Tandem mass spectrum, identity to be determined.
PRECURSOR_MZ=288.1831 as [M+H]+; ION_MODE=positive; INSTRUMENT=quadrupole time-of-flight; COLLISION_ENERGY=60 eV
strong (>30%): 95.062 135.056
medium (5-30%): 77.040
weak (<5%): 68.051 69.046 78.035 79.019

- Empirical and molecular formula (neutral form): C15H21N5O
- Suggested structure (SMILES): CC(NC(=O)c1cc2n(n1)CCC2)c1cnn(C(C)C)c1
